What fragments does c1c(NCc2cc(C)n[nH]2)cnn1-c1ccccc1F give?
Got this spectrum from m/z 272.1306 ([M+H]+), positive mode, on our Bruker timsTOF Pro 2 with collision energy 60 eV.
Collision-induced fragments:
mass: 95.0612 124.0564 95.0300 122.0409 134.0406 97.0455 107.0301 75.0241
int: 100 27 14 14 8 5 5 5
annotation: [C5H7N2+] - [C6H4F+] - - [C6H6F+] - [C6H3+]
Collision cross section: 167.4
